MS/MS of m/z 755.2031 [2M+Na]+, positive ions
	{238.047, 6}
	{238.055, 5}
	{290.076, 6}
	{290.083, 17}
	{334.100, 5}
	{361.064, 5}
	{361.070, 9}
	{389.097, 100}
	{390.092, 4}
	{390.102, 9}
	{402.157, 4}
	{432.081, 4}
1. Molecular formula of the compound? C17H22N2O3S2
2. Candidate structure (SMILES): COc1cc(C)c(S(=O)(=O)NC2(c3nc(C)cs3)CCC2)cc1C
3. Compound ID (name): 4-methoxy-2,5-dimethyl-N-[1-(4-methyl-1,3-thiazol-2-yl)cyclobutyl]benzene-1-sulfonamide
4. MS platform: Bruker timsTOF Pro 2
5. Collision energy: 60 eV
6. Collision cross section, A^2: 266.9
